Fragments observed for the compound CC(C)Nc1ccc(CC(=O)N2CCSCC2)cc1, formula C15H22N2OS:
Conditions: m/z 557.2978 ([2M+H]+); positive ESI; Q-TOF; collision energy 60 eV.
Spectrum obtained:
idx;Product m/z;rel_int;Ion
1;104.0525;39;C4H10NS+
2;106.0646;34;C7H8N+
3;106.0682;7;
4;134.0579;6;C8H8NO+
5;135.0609;5;
6;148.1112;100;C10H14N+
7;148.1170;16;
8;176.1073;9;C11H14NO+
9;237.1047;5;C12H17N2OS+
